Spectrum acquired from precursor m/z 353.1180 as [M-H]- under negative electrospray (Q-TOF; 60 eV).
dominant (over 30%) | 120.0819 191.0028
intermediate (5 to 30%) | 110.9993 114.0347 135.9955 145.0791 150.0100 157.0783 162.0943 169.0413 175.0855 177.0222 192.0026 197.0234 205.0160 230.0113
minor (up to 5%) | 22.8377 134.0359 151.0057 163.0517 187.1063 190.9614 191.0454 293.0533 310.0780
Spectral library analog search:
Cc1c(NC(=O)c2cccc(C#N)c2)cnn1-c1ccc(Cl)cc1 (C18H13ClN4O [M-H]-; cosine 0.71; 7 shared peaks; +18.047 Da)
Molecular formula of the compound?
C19H19ClN4O
Identify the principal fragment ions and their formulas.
205.0160 C10H6ClN2O-, 177.0222 C9H6ClN2-, 120.0819 C8H10N-
Structural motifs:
amide; benzene ring; pyridine; pyrazole; aryl chloride
Candidate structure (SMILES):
Cc1c(NC(=O)c2ccc(C(C)C)nc2)cnn1-c1cccc(Cl)c1
